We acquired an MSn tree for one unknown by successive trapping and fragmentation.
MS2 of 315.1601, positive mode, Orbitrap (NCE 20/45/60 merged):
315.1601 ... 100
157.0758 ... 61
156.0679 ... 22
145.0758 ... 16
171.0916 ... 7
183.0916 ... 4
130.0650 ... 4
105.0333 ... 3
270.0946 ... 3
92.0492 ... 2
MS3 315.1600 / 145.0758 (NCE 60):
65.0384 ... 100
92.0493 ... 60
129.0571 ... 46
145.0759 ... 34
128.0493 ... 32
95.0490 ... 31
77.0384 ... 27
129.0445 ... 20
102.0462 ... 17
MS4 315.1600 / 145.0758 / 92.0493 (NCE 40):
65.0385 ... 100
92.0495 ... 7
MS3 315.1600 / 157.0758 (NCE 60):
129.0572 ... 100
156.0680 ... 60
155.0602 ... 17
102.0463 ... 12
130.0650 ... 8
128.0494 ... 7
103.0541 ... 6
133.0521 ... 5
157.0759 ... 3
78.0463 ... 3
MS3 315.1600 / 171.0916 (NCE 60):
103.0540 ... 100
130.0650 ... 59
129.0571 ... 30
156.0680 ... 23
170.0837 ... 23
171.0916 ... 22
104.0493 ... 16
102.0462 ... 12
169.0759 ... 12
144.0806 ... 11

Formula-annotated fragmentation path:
C20H19N4+, minus C11H10N2 gives C9H9N2+, minus C3H3N gives C6H6N+
C20H19N4+, minus C10H10N2 gives C10H9N2+
C20H19N4+, minus C9H8N2 gives C11H11N2+
adduct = [M+H]+
formula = C20H18N4
smiles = Cc1nc2ccccc2n1C1CN(c2ccnc3ccccc23)C1
